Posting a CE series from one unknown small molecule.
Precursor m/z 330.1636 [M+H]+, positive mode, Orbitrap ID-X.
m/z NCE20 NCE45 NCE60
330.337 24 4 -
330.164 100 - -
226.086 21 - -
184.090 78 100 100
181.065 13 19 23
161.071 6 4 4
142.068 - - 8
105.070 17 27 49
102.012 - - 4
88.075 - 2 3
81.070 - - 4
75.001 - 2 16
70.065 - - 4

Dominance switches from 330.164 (C18H24N3OS+) to 184.090 (C8H14N3S+) across the collision energy range.
{"formula": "C18H23N3OS", "smiles": "CC(CC(=O)Nc1nnc(C2CCCCC2)s1)c1ccccc1"}
